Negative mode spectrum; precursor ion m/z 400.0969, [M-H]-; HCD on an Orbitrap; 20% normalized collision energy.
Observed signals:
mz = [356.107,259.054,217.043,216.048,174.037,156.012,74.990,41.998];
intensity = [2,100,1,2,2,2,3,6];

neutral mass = 401.1045
formula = C19H19N3O5S
fragments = 259.054 C13H11N2O2S-; 41.998 CNO-
diagnostic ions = 41.998 = cyanate
class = Amino acids, peptides, and analogues
name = oxacillin
smiles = Cc1onc(-c2ccccc2)c1C(=O)NC1C(=O)N2C1SC(C)(C)C2C(=O)O
